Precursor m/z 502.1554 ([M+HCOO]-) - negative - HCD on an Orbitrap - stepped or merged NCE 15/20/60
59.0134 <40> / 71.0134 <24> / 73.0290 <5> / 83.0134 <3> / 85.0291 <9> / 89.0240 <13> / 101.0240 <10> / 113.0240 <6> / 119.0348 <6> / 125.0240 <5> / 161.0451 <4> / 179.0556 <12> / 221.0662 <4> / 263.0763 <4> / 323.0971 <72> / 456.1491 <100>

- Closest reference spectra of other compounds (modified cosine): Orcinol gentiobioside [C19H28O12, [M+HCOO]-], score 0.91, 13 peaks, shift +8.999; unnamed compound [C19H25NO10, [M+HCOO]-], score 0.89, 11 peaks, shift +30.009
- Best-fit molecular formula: C20H27NO11
- Can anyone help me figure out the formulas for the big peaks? 456.1491 C20H26NO11-, 323.0971 C12H19O10-, 89.0240 C3H5O3-, 71.0134 C3H3O2-, 59.0134 C2H3O2-
- Characteristic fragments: 113.0240 = hexuronic-acid or hexose ring fragment; 59.0134 = acetate or sugar cross-ring ion
- Is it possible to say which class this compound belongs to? Organooxygen compounds / Carbohydrates and carbohydrate conjugates
- NP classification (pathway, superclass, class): Amino acids and Peptides / Amino acid glycosides
- Molecular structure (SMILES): OC1C(O)C(COC2OC(CO)C(O)C(O)C2O)OC(OC(C#N)c2ccccc2)C1O
- Which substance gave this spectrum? amygdalin
- Reported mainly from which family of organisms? Rosaceae
